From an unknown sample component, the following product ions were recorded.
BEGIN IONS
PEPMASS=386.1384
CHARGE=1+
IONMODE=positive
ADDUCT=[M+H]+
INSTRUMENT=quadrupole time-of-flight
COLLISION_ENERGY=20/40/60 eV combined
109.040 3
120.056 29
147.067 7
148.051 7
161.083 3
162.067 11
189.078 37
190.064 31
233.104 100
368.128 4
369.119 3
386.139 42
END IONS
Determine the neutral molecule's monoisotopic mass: 385.1306
In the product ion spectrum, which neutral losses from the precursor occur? H2O (water) to 368.128
Which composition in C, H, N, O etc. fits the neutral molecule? C19H20ClN5O2
Rings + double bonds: 12
Putative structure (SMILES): c1(C(=O)N2CCNCC2c2cccc(Cl)c2)nc(-c2cnn(C)c2)oc1C
